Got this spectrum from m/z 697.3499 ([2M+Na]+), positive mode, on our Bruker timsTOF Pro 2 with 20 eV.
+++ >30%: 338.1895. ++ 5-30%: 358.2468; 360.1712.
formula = C20H23N3O2
precursor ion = C40H46N6NaO4+
